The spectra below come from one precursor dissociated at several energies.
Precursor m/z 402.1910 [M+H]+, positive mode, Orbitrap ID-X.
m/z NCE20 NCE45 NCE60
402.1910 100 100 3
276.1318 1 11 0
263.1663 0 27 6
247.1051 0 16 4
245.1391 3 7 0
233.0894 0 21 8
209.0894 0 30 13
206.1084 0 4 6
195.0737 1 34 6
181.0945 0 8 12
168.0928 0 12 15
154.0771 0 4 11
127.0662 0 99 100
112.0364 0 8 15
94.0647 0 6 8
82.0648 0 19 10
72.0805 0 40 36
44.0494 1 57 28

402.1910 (C18H24F4N5O+) is most intense at low collision energy but is overtaken by 127.0662 (C6H8FN2+) at high collision energy.
1. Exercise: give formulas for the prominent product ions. 276.1318 C12H17F3N3O+, 263.1663 C14H20FN4+, 247.1051 C11H14F3N2O+, 233.0894 C10H12F3N2O+, 209.0894 C8H12F3N2O+, 195.0737 C7H10F3N2O+, 181.0945 C7H12F3N2+, 168.0928 C8H11FN3+
2. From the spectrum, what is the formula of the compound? C18H23F4N5O
3. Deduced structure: CCc1ncnc(N2CC3CN(C4CCN(CC(F)(F)F)C4=O)CC3C2)c1F
